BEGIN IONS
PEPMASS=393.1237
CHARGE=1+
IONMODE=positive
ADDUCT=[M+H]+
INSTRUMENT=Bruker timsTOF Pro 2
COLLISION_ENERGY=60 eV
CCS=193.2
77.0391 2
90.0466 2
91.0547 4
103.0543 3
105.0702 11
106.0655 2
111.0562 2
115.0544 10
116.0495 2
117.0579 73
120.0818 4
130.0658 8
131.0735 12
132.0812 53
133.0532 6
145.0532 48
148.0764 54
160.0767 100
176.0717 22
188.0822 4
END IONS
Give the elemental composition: C17H20N4O5S. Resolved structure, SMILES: Cc1nnc(C2CN(S(=O)(=O)c3ccc4c(c3)C(C)(C)C(=O)N4)CCO2)o1.
